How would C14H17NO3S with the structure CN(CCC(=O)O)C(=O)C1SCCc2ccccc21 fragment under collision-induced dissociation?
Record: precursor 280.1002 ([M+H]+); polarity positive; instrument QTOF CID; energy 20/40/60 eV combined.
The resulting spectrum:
280.101;43(C14H18NO3S+) 262.090;25(C14H16NO2S+) 149.043;1000(C9H9S+) 134.019;69(C8H6S+) 115.055;497(C9H7+) 104.071;106(C4H10NO2+)
CCS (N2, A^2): 159.0
